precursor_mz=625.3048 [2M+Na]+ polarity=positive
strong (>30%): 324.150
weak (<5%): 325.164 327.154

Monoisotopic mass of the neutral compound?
301.1590
Neutral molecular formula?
C17H20FN3O
DBE:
9
Instrument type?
Bruker timsTOF Pro 2
Collision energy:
20 eV
Collision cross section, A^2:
237.9
